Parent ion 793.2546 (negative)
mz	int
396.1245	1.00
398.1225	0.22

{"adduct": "[2M-H]-", "formula": "C20H20ClN5O2", "instrument": "Bruker timsTOF Pro 2", "collision_energy": "20/40/60 eV combined", "ccs": "281.6"}
